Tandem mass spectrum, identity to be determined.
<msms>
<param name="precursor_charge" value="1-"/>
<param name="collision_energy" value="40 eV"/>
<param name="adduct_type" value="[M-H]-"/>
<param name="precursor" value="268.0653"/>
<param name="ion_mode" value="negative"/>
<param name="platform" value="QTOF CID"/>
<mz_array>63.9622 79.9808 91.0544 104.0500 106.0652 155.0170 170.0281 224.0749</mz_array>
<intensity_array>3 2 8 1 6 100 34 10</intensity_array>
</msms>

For [M-H]- the neutral molecule weighs 268.0653 + 1.0073 = 269.0726.
Of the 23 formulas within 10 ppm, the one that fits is C12H15NO4S (+1.5 ppm, RDBE 6).
The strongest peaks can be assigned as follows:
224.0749 C11H14NO2S-, loss of carbon dioxide (CO2)
170.0281 C7H8NO2S-, loss of C5H6O2
155.0170 C7H7O2S-, loss of C5H7NO2
91.0544 C7H7-, loss of C5H7NO4S
Spectrum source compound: Cc1ccc(S(=O)(=O)N2CCC(C(=O)O)C2)cc1, C12H15NO4S.
